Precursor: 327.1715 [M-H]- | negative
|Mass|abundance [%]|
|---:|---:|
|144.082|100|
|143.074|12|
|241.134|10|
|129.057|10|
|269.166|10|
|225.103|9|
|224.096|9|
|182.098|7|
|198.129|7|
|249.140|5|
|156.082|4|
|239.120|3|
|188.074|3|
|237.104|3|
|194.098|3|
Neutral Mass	328.1787
Candidate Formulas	C19H24N2O3 (+0.3 ppm), C16H28ClF3O (+2.1 ppm), C11H28N4O5S (+2.2 ppm), C9H25FN8O2S (-5.3 ppm); 37 CHNOPSFCl formulas within 10 ppm
Formula	C19H24N2O3
Fragments	269.166 C17H21N2O-; 249.140 C17H17N2-; 241.134 C15H17N2O-; 225.103 C14H13N2O-; 224.096 C14H12N2O-; 156.082 C11H10N-; 144.082 C10H10N-; 143.074 C10H9N-
Name	rac-2-[(4aR,7aS)-2,2-dimethyl-hexahydro-2H-furo[3,4-b][1,4]oxazine-4-carbonyl]-4-ethyl-1H-indole
Smiles	CCc1cccc2[nH]c(C(=O)N3CC(C)(C)OC4COCC43)cc12
Instrument	Bruker timsTOF Pro 2
Collision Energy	40 eV
Ccs	184.0
